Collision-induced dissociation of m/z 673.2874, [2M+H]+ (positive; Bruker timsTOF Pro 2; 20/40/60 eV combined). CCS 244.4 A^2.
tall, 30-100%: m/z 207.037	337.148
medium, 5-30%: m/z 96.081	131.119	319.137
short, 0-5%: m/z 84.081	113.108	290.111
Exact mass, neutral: 336.1398. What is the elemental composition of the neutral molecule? C16H18F2N4O2. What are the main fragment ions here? 131.119 C6H15N2O+; 113.108 C6H13N2+; 96.081 C6H10N+. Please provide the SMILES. NCC1(O)CCN(C(=O)c2c[nH]nc2-c2c(F)cccc2F)CC1.
